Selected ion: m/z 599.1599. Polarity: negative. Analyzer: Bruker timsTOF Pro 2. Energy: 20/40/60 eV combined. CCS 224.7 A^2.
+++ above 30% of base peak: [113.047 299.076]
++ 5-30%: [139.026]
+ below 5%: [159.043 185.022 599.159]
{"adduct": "[2M-H]-", "neutral_mass": "300.0834", "precursor_ion": "C24H21F6N8O4-", "formula": "C12H11F3N4O2", "smiles": "O=C(Cc1ccc(C(F)(F)F)cc1)NCc1n[nH]c(=O)[nH]1"}
